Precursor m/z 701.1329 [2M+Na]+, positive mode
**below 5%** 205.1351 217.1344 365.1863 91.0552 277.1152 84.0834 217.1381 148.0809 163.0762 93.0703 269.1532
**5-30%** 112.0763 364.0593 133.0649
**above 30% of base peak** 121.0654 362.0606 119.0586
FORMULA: C14H17N3O3S2
PRECURSOR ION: C28H34N6NaO6S4+
SMILES: COc1cccc(CS(=O)(=O)c2nnc(N3CCCC3)s2)c1
INSTRUMENT: Bruker timsTOF Pro 2
COLLISION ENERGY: 60 eV
CCS: 250.9
